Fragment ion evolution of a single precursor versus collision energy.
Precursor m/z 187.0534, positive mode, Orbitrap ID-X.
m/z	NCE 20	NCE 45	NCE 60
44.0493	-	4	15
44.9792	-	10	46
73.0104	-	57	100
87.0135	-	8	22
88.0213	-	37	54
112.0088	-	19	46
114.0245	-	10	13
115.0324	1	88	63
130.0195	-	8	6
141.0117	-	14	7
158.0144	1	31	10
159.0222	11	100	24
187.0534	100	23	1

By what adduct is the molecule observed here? [M+H]+
Annotate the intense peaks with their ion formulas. 159.0222 C5H7N2O2S+, 158.0144 C5H6N2O2S+, 141.0117 C5H5N2OS+, 115.0324 C4H7N2S+, 114.0245 C4H6N2S+, 112.0088 C4H4N2S+, 44.0493 C2H6N+
Which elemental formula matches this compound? C7H10N2O2S
SMILES: CCNc1nc(C)c(C(=O)O)s1
